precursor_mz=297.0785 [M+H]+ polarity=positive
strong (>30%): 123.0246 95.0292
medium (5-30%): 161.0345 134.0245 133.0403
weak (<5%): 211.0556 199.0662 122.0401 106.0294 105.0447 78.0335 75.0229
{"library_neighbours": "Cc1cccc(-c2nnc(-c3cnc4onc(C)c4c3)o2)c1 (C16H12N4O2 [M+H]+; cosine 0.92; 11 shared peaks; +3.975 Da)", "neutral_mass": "296.0710", "candidate_formulas": "C7H11ClF2N8O (-0.1 ppm), C9H17ClN4O3S (+0.8 ppm), C15H9FN4O2 (+0.9 ppm), C12H10F2N4O3 (-2.9 ppm), C6H16Cl2F2N6O (-6.2 ppm); 54 CHNOPSFCl formulas within 10 ppm", "formula": "C15H9FN4O2", "smiles": "Cc1noc2ncc(-c3nnc(-c4ccc(F)cc4)o3)cc12", "instrument": "Bruker timsTOF Pro 2", "collision_energy": "40 eV", "ccs": "169.0"}
